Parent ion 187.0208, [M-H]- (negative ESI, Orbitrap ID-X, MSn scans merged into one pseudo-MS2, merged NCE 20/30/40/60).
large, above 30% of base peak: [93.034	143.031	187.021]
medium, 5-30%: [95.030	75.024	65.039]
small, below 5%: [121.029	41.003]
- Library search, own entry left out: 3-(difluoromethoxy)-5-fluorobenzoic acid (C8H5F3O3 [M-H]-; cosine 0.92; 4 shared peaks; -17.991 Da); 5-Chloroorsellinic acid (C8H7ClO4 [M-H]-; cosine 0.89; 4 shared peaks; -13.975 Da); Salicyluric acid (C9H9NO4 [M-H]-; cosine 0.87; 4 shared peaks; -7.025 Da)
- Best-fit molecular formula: C8H6F2O3
- Peak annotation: 143.031 C7H5F2O-, 95.030 C6H4F-, 93.034 C6H5O-
- Precursor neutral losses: CO2 (carbon dioxide) to 143.031
- Key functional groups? carboxylic acid; benzene ring
- Name: 3-(Difluoromethoxy)benzoic acid
- SMILES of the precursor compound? O=C(O)c1cccc(OC(F)F)c1
